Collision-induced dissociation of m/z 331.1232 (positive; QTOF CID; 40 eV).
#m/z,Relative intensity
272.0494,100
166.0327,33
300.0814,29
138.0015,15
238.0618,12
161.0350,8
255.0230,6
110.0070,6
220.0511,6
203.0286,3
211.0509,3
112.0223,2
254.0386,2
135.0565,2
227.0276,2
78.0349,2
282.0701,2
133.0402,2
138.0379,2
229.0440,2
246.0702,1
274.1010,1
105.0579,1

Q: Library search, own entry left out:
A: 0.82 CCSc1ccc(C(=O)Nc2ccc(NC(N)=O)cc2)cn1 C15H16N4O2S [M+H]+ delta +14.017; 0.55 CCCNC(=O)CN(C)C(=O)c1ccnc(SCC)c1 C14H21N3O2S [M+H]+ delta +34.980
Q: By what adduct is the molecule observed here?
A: [M+H]+
Q: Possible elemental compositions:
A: C8H20ClFN8OS (+1.8 ppm), C16H18N4O2S (+2.7 ppm), C18H19ClN2O2 (+7.3 ppm), C8H17ClF2N8O2 (+8.5 ppm); 69 CHNOPSFCl formulas within 10 ppm
Q: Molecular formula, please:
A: C16H18N4O2S
Q: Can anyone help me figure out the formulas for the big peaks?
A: 300.0814 C15H14N3O2S+; 272.0494 C13H10N3O2S+; 166.0327 C8H8NOS+
Q: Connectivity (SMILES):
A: CCSc1ccc(C(=O)Nc2cccc(NC(=O)NC)c2)cn1
